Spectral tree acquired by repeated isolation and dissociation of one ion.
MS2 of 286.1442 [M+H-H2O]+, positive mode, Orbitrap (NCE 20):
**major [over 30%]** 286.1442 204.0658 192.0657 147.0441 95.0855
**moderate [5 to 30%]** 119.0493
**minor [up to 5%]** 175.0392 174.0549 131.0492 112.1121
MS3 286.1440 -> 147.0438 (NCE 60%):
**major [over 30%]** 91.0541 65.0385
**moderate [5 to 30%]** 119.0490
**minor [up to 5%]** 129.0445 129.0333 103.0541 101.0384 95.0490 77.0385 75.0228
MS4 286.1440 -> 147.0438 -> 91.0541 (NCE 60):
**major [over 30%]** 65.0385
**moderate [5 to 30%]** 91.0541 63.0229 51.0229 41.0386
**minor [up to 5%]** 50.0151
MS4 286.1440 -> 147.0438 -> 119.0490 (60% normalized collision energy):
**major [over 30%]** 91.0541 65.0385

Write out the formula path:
C17H20NO3+ -(C8H13NO)-> C9H7O2+ -(C2O2)-> C7H7+
C17H20NO3+ -(C8H13NO)-> C9H7O2+ -(CO)-> C8H7O+
Anyone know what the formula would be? C17H21NO4
Which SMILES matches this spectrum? O=C1OC(C(=O)NCC2(O)CCCCC2)Cc2ccccc21
